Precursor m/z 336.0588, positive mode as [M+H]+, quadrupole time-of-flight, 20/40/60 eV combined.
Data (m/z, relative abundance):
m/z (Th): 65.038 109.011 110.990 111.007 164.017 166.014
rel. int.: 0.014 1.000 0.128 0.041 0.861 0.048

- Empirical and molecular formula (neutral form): C13H13N5O2S2
- SMILES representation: Cc1nnc(SCc2ncc(-c3cccs3)o2)n1CC(N)=O
